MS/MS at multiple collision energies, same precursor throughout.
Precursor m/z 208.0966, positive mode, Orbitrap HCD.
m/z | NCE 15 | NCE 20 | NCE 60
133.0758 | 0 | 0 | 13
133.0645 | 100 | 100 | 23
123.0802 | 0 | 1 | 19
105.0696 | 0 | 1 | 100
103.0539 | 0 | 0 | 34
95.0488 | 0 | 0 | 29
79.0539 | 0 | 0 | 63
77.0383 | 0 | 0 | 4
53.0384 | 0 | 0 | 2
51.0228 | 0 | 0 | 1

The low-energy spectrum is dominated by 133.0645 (C9H9O+), the high-energy spectrum by 105.0696 (C8H9+).
Ion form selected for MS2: [M+H]+
Fragment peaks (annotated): 133.0645 C9H9O+; 105.0696 C8H9+; 103.0539 C8H7+
Best-fit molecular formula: C11H13NO3
Compound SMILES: Cc1ccc(C(=O)NCC(=O)O)cc1C
Identify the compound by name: 3,4-Dimethylhippuric acid
